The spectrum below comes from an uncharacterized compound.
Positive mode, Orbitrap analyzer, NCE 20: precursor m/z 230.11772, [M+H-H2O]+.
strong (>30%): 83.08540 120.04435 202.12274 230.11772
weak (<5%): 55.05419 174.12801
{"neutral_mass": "247.1208", "fragments": "202.12274 C13H16NO+; 120.04435 C7H6NO+; 83.08540 C6H11+", "neutral_losses": "CO (carbon monoxide) to 202.12274", "formula": "C14H17NO3", "rdbe": "7", "groups": "carboxylic acid, amide, benzene ring", "name": "2-(phenylcarbamoyl)cyclohexane-1-carboxylic Acid", "smiles": "O=C(O)C1CCCCC1C(=O)Nc1ccccc1"}
